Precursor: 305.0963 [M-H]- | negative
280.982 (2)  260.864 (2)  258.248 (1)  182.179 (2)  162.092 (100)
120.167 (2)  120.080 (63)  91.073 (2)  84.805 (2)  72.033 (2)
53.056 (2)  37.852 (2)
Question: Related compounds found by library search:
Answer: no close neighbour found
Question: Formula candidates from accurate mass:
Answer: C15H18N2O3S (-0.8 ppm), C12H19FN2O4S (-4.5 ppm), C12H16F6O2 (-6.1 ppm), C15H15FN2O4 (+6.5 ppm), C13H15FN6S (-8.9 ppm); 52 CHNOPSFCl formulas within 10 ppm
Question: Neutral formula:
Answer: C15H18N2O3S
Question: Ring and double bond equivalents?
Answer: 8
Question: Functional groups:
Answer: amide; benzene ring
Question: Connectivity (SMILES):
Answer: Cc1cc(CS(=O)CC(=O)Nc2c(C)cccc2C)no1
Question: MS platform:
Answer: Bruker timsTOF Pro 2
Question: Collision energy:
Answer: 20 eV
Question: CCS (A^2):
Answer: 182.3
